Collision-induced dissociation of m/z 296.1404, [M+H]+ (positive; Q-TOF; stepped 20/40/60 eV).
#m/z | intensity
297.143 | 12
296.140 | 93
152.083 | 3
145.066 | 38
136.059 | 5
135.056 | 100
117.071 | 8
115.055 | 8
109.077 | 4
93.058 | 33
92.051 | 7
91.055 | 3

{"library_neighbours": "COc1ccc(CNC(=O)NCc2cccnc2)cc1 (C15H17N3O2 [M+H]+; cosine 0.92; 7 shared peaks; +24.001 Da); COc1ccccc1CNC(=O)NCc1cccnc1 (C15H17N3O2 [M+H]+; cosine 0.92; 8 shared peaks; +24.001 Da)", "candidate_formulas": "C17H17N3O2 (+3.5 ppm), C13H23ClFNO3 (-6.5 ppm), C12H17F4N3O (+8.0 ppm); 22 CHNOPSFCl formulas within 10 ppm", "formula": "C17H17N3O2", "precursor_ion": "C17H18N3O2+", "rdbe": "11", "smiles": "c1ccc(CNC(=O)NC(C)c2cc3ccccc3o2)cn1"}
